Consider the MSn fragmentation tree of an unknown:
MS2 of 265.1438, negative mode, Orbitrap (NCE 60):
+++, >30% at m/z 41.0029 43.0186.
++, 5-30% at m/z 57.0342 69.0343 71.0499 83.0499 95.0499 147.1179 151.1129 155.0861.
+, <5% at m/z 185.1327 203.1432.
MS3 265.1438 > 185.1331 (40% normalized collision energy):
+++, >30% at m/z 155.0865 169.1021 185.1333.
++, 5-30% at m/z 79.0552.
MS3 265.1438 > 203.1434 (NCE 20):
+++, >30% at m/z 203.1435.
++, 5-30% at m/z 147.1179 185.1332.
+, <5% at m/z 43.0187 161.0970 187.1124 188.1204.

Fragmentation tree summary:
C15H21O4- -(CH4O4)-> C14H17-
C15H21O4- -(CH2O3)-> C14H19O-
1. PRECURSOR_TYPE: [M-H]-
2. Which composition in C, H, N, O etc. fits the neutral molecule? C15H22O4
3. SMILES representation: C=C(C(=O)O)C1CC2(C)C(O)CCC23OC1CC3C
